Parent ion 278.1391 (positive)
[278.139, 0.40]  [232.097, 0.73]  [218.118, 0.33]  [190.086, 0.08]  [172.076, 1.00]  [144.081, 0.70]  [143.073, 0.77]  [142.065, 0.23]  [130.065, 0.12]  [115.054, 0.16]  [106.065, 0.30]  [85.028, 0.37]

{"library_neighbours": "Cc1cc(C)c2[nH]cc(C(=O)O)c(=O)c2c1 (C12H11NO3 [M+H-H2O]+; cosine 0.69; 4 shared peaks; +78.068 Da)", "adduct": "[M+H]+", "candidate_formulas": "C15H19NO4 (+1.5 ppm), C13H21F2NOS (+2.3 ppm), C12H20FNO5 (-2.6 ppm), C8H16F5N5 (-2.8 ppm), C10H20ClN5O2 (+4.6 ppm); 7 CHNOPSFCl formulas within 5 ppm", "formula": "C15H19NO4", "fragments": "232.097 C13H14NO3+, 172.076 C11H10NO+, 144.081 C10H10N+, 143.073 C10H9N+, 85.028 C4H5O2+", "neutral_losses": "C2H6O (ethanol) to 232.097", "smiles": "CCOC1CC1C(=O)Nc1ccc(CCC(=O)O)cc1", "instrument": "Orbitrap ID-X, MSn scans merged into one pseudo-MS2", "collision_energy": "NCE 15/20/40/60 merged"}
